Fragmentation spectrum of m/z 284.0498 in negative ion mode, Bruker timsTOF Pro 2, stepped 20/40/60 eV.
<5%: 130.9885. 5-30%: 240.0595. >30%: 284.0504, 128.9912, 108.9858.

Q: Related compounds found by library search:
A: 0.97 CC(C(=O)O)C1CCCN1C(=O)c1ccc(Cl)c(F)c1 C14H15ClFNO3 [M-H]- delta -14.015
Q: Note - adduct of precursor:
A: [M-H]-
Q: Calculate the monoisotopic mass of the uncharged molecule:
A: 285.0568
Q: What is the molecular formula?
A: C13H13ClFNO3
Q: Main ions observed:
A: 240.0595 C12H12ClFNO-; 128.9912 C6H3ClF-
Q: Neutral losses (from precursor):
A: CO2 (carbon dioxide) to 240.0595
Q: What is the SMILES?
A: O=C(O)C1CCN(C(=O)c2ccc(Cl)cc2F)CC1
Q: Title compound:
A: 1-(4-chloro-2-fluorobenzoyl)piperidine-4-carboxylic acid
